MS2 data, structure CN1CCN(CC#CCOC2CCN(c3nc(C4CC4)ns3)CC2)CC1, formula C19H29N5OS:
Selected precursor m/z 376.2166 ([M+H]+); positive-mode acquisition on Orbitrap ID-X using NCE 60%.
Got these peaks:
HIGH [> 30 %]: 58.065, 70.065, 154.043
MID [5–30 %]: 98.083, 99.091, 113.107, 114.036, 141.048, 208.089
